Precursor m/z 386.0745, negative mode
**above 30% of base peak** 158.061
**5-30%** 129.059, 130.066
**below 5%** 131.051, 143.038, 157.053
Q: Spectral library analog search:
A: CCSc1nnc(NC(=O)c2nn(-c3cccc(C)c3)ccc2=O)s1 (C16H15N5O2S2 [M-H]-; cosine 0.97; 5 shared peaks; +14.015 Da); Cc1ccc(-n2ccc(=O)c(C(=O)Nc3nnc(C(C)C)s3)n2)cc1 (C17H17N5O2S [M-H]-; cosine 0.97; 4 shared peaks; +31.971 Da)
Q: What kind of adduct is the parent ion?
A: [M-H]-
Q: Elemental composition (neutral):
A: C17H17N5O2S2
Q: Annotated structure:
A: c1ccc(-n2ccc(=O)c(C(=O)Nc3nnc(SCCC)s3)n2)cc1C
Q: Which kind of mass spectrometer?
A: Bruker timsTOF Pro 2
Q: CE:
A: 60 eV
Q: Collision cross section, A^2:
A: 205.5
